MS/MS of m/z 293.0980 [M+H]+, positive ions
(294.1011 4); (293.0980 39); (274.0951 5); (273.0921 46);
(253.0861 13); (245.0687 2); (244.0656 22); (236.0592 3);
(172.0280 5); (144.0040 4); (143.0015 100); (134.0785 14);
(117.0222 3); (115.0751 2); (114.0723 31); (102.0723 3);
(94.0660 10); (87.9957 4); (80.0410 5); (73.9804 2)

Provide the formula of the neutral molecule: C11H15ClF2N4O. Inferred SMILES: Cn1ncc(Cl)c1C(=O)NCC1CCNCC1(F)F. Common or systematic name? 4-chloro-N-[(3,3-difluoropiperidin-4-yl)methyl]-1-methyl-1H-pyrazole-5-carboxamide. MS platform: Bruker timsTOF Pro 2. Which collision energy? stepped 20/40/60 eV. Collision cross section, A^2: 162.8.
